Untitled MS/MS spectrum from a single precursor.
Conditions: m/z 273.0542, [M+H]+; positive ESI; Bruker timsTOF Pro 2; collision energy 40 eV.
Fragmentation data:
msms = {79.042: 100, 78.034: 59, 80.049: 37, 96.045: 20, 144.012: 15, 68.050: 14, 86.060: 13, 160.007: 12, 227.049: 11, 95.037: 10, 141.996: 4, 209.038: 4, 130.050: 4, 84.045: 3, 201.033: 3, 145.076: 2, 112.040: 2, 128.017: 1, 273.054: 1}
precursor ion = C10H13N2O5S+
formula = C10H12N2O5S
groups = carboxylic acid; alcohol; sulfonamide; pyridine; pyrrolidine
smiles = c1ccc(S(=O)(=O)N2CC(O)CC2C(=O)O)cn1
name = (2R,4R)-4-hydroxy-1-(pyridine-3-sulfonyl)pyrrolidine-2-carboxylic acid
